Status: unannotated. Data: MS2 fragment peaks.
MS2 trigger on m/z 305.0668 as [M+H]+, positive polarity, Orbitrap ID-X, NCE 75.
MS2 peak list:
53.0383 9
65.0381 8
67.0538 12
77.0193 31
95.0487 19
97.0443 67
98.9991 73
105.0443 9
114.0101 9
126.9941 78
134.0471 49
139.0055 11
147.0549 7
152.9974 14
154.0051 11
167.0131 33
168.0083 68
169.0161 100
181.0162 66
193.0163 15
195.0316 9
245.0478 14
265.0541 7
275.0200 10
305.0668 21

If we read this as [M+H]+, the neutral should be 305.0668 - 1.0073 = 304.0595 Da.
Mass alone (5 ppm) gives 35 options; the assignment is C13H12ClF3N2O, error +1.6 ppm, RDBE 7.
Candidate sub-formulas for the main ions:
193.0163 C9H6ClN2O+, loss of C4H7F3
181.0162 C8H6ClN2O+, loss of C5H7F3
169.0161 C7H6ClN2O+, loss of C6H7F3
168.0083 C7H5ClN2O+, loss of C6H8F3
134.0471 C7H6N2O+, loss of C6H7ClF3
97.0443 C6H6F+, loss of C7H7ClF2N2O
77.0193 C3H3F2+, loss of C10H10ClFN2O
Matched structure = 6-chloro-2-[4-(trifluoromethyl)piperidin-1-yl]-1,3-benzoxazole, C13H12ClF3N2O, FC(F)(F)C1CCN(c2nc3ccc(Cl)cc3o2)CC1
